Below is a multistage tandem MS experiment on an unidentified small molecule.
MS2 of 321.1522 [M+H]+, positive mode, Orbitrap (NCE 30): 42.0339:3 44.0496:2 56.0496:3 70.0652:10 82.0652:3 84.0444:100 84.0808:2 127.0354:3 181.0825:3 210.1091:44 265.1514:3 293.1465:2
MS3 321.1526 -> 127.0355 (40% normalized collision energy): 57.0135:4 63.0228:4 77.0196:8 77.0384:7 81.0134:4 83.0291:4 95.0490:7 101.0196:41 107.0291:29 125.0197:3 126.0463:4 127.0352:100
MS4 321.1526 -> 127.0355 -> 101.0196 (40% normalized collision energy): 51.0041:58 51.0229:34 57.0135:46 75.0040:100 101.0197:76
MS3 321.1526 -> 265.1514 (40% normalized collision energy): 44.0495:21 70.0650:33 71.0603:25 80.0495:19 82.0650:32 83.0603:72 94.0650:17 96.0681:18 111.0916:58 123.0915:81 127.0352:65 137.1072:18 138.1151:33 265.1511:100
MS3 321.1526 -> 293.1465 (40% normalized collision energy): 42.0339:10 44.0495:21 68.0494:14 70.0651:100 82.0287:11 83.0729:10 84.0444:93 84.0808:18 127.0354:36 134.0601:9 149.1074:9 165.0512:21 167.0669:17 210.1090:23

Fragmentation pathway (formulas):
C16H19F2N4O+ -(C9H14N4O)-> C7H5F2+ -(C2H2)-> C5H3F2+
C16H19F2N4O+ -(CN2O)-> C15H19F2N2+
C16H19F2N4O+ -(N2)-> C16H19F2N2O+
What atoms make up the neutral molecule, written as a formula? C16H18F2N4O
Best-matching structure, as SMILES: Cn1cc(C(=O)N2CCC(Cc3ccc(F)c(F)c3)CC2)nn1
